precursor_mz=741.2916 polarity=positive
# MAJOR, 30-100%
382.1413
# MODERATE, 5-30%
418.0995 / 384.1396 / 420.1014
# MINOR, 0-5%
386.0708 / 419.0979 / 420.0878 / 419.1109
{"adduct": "[2M+Na]+", "formula": "C15H25N3O5S", "rdbe": "5", "instrument": "Bruker timsTOF Pro 2", "collision_energy": "20/40/60 eV combined", "ccs": "265.2"}
